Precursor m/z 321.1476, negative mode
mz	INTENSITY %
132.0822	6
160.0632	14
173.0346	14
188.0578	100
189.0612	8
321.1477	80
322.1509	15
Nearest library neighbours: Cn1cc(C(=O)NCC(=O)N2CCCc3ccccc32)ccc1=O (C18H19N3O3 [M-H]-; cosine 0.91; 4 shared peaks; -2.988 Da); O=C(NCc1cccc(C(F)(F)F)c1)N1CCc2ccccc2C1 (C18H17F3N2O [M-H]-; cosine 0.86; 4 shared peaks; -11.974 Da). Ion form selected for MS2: [M-H]-. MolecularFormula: C17H18N6O. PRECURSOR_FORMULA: C17H17N6O-. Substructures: amide; benzene ring; imidazole; pyrimidine. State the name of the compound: N-({bicyclo[4.2.0]octa-1,3,5-trien-7-yl}methyl)-2-[methyl(7H-purin-6-yl)amino]acetamide. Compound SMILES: CN(CC(=O)NCC1Cc2ccccc21)c1ncnc2nc[nH]c12. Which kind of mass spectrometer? Bruker timsTOF Pro 2. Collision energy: 20 eV. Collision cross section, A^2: 173.1.
